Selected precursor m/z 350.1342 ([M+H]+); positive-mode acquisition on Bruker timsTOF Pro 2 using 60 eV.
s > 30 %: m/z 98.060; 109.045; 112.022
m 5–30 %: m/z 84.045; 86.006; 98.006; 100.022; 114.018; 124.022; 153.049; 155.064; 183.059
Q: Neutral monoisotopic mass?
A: 349.1260
Q: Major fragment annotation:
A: 183.059 C8H11N2OS+; 153.049 C7H9N2S+; 112.022 C5H6NS+; 109.045 C7H6F+; 100.022 C4H6NS+; 98.060 C5H8NO+; 86.006 C3H4NS+; 84.045 C4H6NO+
Q: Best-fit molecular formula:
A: C17H20FN3O2S
Q: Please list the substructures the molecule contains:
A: amide, tertiary amine, benzene ring, morpholine, thiazole, aryl fluoride
Q: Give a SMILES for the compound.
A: CN(Cc1ccccc1F)C(=O)CN1CCOC(c2nccs2)C1
